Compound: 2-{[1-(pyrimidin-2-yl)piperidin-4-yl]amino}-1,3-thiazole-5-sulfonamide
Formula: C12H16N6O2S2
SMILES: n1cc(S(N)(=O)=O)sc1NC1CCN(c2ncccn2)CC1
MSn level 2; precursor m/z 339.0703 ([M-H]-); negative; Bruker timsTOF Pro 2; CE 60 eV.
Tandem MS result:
| m/z | rel. int. | ion |
|---|---|---|
| 61.971 | 36 | NOS- |
| 63.963 | 22 | O2S- |
| 79.981 | 100 | H2NO2S- |
| 95.979 | 7 | C3N2S- |
| 112.980 | 4 |  |
